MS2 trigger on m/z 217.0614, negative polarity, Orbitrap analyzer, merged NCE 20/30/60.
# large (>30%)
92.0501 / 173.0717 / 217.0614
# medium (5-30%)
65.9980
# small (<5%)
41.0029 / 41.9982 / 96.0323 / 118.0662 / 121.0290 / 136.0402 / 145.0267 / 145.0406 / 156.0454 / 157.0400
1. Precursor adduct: [M-H]-
2. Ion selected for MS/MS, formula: C11H9N2O3-
3. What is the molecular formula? C11H10N2O3
4. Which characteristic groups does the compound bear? carboxylic acid, lactam, benzene ring
5. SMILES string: CC1=NN(c2ccc(C(=O)O)cc2)C(=O)C1
